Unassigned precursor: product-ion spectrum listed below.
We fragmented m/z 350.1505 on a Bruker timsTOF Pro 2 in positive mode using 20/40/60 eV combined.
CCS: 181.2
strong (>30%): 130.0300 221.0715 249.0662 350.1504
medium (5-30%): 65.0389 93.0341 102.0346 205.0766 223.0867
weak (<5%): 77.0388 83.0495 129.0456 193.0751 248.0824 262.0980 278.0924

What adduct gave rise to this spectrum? [M+H]+
Assign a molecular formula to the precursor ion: C20H20N3O3+
For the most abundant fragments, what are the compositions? 249.0662 C15H9N2O2+, 223.0867 C14H11N2O+, 221.0715 C14H9N2O+, 130.0300 C8H4NO+, 93.0341 C6H5O+
Peak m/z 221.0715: C14H9N2O+
Neutral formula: C20H19N3O3
What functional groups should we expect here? amide, benzene ring
Which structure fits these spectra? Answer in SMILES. c1cccc2c(C(=O)NCC3CCOC3)nn(-c3ccccc3)c(=O)c12
